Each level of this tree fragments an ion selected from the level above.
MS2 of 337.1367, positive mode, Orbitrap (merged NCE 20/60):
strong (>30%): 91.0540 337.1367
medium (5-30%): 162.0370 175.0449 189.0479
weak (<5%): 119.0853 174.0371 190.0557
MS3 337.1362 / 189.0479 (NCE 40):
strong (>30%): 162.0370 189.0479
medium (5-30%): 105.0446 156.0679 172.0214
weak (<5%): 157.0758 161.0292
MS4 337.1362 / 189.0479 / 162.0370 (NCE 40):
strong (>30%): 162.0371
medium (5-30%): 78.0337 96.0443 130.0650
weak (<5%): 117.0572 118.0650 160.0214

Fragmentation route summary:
C20H21N2OS+, minus C10H12O gives C10H9N2S+, minus CHN gives C9H8NS+
Adduct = [M+H]+
Formula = C20H20N2OS
Smiles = CCC(C(=O)NCc1ccnc(-c2cccs2)c1)c1ccccc1
